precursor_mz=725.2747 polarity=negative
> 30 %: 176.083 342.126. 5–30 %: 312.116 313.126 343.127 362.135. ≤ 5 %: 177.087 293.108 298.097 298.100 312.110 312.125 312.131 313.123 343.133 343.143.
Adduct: [2M-H]-
Formula: C18H19F2N3O3
Precursor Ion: C36H37F4N6O6-
Fragments: 342.126 C18H17FN3O3-; 298.100 C16H13FN3O2-; 176.083 C9H10N3O-
Smiles: CC1Cc2c(C(=O)NC3(c4c(F)cccc4F)COC3)n[nH]c2C(C)O1
Name: rac-(5R,7S)-N-[3-(2,6-difluorophenyl)oxetan-3-yl]-5,7-dimethyl-1H,4H,5H,7H-pyrano[3,4-c]pyrazole-3-carboxamide
Instrument: Bruker timsTOF Pro 2
Collision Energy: 40 eV
Ccs: 265.7
